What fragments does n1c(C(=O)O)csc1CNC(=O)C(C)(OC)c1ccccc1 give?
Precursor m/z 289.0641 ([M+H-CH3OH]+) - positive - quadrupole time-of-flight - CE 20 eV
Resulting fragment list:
productMz=103.055; abundance=100; ion=C8H7+
productMz=131.049; abundance=22; ion=C9H7O+
productMz=141.012; abundance=6; ion=C5H5N2OS+
productMz=141.996; abundance=13; ion=C5H4NO2S+
productMz=147.068; abundance=4; ion=C9H9NO+
productMz=171.023; abundance=5
productMz=253.043; abundance=3; ion=C14H9N2OS+
productMz=271.054; abundance=23; ion=C14H11N2O2S+
productMz=289.064; abundance=13; ion=C14H13N2O3S+
Collision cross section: 166.3
